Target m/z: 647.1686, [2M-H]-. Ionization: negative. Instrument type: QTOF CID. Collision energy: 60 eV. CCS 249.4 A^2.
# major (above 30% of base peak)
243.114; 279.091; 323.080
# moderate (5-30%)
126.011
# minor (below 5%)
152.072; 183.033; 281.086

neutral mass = 324.0877
precursor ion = C30H33Cl2N4O8-
fragments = 323.080 C15H16ClN2O4-, 279.091 C14H16ClN2O2-, 243.114 C14H15N2O2-, 183.033 C8H8ClN2O-, 126.011 C6H5ClN-
formula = C15H17ClN2O4
rdbe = 8
groups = carboxylic acid; amide; lactam; benzene ring; aryl chloride
smiles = O=C(CN1CCCCCC1=O)Nc1cc(Cl)cc(C(=O)O)c1
name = 3-chloro-5-[2-(2-oxoazepan-1-yl)acetamido]benzoic acid
